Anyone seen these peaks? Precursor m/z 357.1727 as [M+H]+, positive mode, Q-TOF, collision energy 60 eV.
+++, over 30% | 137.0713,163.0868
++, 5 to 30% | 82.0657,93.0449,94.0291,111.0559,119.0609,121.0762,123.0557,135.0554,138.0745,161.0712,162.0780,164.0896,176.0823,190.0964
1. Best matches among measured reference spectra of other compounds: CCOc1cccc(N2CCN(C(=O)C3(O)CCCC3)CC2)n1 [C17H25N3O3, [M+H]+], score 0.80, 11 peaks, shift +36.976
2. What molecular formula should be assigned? C19H21FN4O2
3. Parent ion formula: C19H22FN4O2+
4. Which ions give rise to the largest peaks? 163.0868 C9H11N2O+; 162.0780 C9H10N2O+; 137.0713 C7H9N2O+; 135.0554 C7H7N2O+; 123.0557 C6H7N2O+; 94.0291 C5H4NO+; 93.0449 C5H5N2+; 82.0657 C5H8N+
5. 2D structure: c1cc2oc(CN3CCN(c4cccc(OCC)n4)CC3)nc2cc1F
6. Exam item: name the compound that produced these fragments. 2-{[4-(6-ethoxypyridin-2-yl)piperazin-1-yl]methyl}-5-fluoro-1,3-benzoxazole
